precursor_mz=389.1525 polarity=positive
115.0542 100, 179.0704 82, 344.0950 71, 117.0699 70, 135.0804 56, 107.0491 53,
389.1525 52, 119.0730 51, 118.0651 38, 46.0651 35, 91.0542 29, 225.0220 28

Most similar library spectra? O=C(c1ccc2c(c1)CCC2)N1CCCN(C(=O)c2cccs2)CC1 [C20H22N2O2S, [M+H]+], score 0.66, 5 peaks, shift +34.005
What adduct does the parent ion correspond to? [M+H]+
What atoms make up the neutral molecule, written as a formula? C20H24N2O4S
SMILES: CN(C)C(CNS(=O)(=O)c1cc(C(=O)O)cc2c1CCC2)c1ccccc1
MS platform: Orbitrap ID-X, MSn scans merged into one pseudo-MS2
Energy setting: merged NCE 20/30/40/60
